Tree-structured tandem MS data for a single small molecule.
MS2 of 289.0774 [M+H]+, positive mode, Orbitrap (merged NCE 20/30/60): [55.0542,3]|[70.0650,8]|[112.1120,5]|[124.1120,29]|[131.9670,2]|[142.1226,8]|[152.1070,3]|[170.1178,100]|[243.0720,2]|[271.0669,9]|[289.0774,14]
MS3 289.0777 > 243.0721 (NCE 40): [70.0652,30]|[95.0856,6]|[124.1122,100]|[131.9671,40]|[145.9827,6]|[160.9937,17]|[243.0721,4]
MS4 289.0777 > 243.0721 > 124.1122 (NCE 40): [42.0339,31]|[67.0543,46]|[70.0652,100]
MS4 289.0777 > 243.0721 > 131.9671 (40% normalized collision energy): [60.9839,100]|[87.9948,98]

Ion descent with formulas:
C12H18ClN2O2S+ -(CH2O2)-> C11H16ClN2S+ -(C3H2ClNS)-> C8H14N+
C12H18ClN2O2S+ -(CH2O2)-> C11H16ClN2S+ -(C7H13N)-> C4H3ClNS+
Question: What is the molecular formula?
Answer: C12H17ClN2O2S
Question: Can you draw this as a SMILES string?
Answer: CCC1(C(=O)O)CCN(Cc2ncc(Cl)s2)CC1
